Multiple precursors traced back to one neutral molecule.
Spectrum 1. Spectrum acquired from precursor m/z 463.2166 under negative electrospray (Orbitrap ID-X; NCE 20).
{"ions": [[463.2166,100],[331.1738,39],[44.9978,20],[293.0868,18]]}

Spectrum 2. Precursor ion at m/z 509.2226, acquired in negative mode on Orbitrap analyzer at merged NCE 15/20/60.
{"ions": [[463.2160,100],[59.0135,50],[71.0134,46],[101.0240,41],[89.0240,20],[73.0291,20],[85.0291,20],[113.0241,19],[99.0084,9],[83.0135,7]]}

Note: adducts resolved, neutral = 464.2239 from 463.2166 as [M-H]-, 464.2244 from 509.2226 as [M+HCOO]-.
1. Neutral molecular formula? C21H36O11
2. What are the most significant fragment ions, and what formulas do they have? from the [M-H]- precursor, 331.1738 C16H27O7-; 293.0868 C11H17O9-; 44.9978 CHO2-
3. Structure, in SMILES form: CC12CCC(C(OC3OC(COC4OCC(O)(CO)C4O)C(O)C(O)C3O)C1)C(C)(C)O2
